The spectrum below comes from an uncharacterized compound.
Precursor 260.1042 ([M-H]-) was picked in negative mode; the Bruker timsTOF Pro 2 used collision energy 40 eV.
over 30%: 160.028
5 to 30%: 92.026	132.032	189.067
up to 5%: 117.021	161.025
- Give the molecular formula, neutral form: C13H15N3O3
- Candidate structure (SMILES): CCOc1cccc(C(=O)Nc2nonc2CC)c1
